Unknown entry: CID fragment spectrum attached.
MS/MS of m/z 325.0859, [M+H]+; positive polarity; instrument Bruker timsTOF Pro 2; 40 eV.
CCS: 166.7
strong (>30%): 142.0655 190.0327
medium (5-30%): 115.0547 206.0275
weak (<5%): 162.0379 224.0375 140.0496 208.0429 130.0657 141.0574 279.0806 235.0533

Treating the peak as [M+H]+ leaves a neutral of 325.0859 - 1.0073 = 324.0786 Da.
Of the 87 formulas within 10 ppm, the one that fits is C14H16N2O5S (+1.9 ppm, RDBE 8).
Fragment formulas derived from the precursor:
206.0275 C10H8NO2S+, loss of C4H9NO3
190.0327 C10H8NOS+, loss of C4H9NO4
162.0379 C9H8NS+, loss of C5H9NO5
142.0655 C10H8N+, loss of C4H9NO5S
Observed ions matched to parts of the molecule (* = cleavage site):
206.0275 *S(=O)(=O)c1cccc2cc(C)cnc12
142.0655 *c1cccc2cc(C)cnc12
Record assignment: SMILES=Cc1cnc2c(S(=O)(=O)NCC(C)(O)C(=O)O)cccc2c1; formula=C14H16N2O5S
